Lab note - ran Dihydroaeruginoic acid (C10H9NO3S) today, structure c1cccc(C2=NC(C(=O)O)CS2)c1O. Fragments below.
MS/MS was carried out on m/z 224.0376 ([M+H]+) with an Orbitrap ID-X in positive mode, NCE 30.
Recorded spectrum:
strong (>30%): 120.0442 [C7H6NO+] 178.0321 [C9H8NOS+]
medium (5-30%): 58.9948 [C2H3S+] 86.9897 [C3H3OS+] 105.0003 [C3H5O2S+] 224.0376 [C10H10NO3S+]
